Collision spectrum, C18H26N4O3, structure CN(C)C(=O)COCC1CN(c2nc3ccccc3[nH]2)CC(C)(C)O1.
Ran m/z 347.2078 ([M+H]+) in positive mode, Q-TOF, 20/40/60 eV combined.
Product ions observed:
86.0604   4 C4H8NO+, 118.0528   5 C7H6N2+, 133.0645   6 C9H9O+, 146.0718   18 C8H8N3+, 158.0719   7 C9H8N3+, 170.0717   11 C10H8N3+, 171.0796   4, 172.0872   19 C10H10N3+, 184.0873   8 C11H10N3+, 189.0898   4, 200.1183   7 C12H14N3+, 244.1446   14 C14H18N3O+, 302.1501   8 C16H20N3O3+, 329.1977   7 C18H25N4O2+, 347.2092   100 C18H27N4O3+
